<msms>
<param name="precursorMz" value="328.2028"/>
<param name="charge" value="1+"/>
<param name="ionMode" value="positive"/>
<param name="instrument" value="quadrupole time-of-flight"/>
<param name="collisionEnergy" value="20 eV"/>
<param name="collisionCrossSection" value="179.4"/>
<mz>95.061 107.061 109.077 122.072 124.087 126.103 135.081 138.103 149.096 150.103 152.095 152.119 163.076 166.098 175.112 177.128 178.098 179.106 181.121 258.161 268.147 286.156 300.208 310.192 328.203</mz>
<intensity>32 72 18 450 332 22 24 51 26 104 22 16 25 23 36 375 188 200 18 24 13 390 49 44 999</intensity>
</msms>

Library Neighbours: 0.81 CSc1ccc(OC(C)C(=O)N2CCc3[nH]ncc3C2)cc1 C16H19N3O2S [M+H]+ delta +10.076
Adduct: [M+H]+
Formula: C19H25N3O2
Precursor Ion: C19H26N3O2+
Fragments: 286.156 C16H20N3O2+, 178.098 C9H12N3O+, 177.128 C12H17O+, 124.087 C6H10N3+, 122.072 C6H8N3+
Rdbe: 9
Groups: amide, benzene ring, pyrazole
Smiles: C1c2cn[nH]c2CCN1C(=O)C(C)Oc1cc(C)ccc1C(C)C
Name: 2-[5-methyl-2-(propan-2-yl)phenoxy]-1-{1H,4H,5H,6H,7H-pyrazolo[4,3-c]pyridin-5-yl}propan-1-one
